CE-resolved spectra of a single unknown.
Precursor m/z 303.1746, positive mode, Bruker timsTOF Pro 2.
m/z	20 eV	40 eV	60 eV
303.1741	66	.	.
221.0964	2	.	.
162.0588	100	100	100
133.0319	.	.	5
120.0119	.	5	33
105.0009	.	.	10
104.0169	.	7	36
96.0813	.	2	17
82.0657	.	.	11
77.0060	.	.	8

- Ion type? [M+H]+
- MS2 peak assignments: 162.0588 C6H12NO2S+; 120.0119 C3H6NO2S+; 104.0169 C3H6NOS+; 96.0813 C6H10N+; 82.0657 C5H8N+
- Formula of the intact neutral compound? C14H26N2O3S
- Report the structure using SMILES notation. C1(C)CS(=O)(=O)CCN1CC(=O)N(C)C1CCCCC1
